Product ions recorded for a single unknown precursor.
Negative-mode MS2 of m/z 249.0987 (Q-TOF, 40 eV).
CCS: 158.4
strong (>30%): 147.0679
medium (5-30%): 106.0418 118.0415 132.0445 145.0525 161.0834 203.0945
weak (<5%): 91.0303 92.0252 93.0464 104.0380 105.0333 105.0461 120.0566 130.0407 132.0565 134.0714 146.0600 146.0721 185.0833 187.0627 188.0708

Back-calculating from [M-H]-, 249.0987 + 1.0073 yields a neutral mass of 250.1060 Da.
12 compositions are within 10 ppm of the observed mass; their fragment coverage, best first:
C11H14N4O3 -2.5 ppm, 100%
C11H17ClF2N2 +4.6 ppm, 85%
C9H19N2O4P -9.1 ppm, 83%
C10H18O7 +2.9 ppm, 80%
C10H19ClN2O3 -9.8 ppm, 78%
The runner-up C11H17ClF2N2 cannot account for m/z 203.0945, which C11H14N4O3 explains as C10H11N4O-.
Chosen: C11H14N4O3. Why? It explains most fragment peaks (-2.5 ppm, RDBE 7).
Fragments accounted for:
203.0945 C10H11N4O-, loss of formic acid (or H2O + CO) (CH2O2)
161.0834 C8H9N4-, loss of C3H4O3
147.0679 C7H7N4-, loss of C4H6O3
145.0525 C7H5N4-, loss of C4H8O3
132.0565 C7H6N3-, loss of C4H7NO3
120.0566 C6H6N3-, loss of C5H7NO3
118.0415 C6H4N3-, loss of C5H9NO3
Structural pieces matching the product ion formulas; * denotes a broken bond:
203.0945 *C(C)(O)CNc1nccn2nc(C)cc12
161.0834 *CNc1nccn2nc(C)cc12
147.0679 *Nc1nccn2nc(C)cc12
145.0525 *Nc1nccn2nc(C)cc12
Compound: Cc1cc2c(NCC(C)(O)C(=O)O)nccn2n1; Formula: C11H14N4O3
